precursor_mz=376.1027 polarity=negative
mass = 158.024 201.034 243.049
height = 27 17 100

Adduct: [M-H]-
Candidate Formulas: C17H14F3N5O2 (0.0 ppm), C18H18F2N3O2P (-1.3 ppm), C9H18F3N7O4S (+1.8 ppm), C11H19N7O6S (-4.7 ppm); 116 CHNOPSFCl formulas within 10 ppm
Formula: C17H14F3N5O2
Fragments: 243.049 C9H6F3N4O-
Smiles: COc1ccc(-n2ncc(C(=O)Nc3cccc(C)c3)c2C(F)(F)F)nn1
Instrument: Bruker timsTOF Pro 2
Collision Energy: 20 eV
Ccs: 196.3
